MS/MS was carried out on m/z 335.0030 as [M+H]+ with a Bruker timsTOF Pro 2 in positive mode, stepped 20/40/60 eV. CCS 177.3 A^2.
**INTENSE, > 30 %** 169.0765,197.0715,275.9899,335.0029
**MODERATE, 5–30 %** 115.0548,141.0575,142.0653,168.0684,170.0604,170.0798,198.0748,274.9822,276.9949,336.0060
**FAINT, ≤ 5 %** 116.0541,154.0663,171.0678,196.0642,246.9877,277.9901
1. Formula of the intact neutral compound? C14H11BrN2O3
2. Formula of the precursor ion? C14H12BrN2O3+
3. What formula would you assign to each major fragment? 275.9899 C12H9BrN2O+, 197.0715 C12H9N2O+, 169.0765 C11H9N2+
4. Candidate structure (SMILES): O(CC(=O)O)c1ccc(C=Cc2ccncn2)cc1Br
